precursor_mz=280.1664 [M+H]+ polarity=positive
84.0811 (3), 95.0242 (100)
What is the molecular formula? C14H21N3O3. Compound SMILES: CC(C)(C)n1cc(C(=O)N2CCCCC2C(=O)O)cn1. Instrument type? Bruker timsTOF Pro 2. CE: 60 eV. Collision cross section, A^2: 169.0.
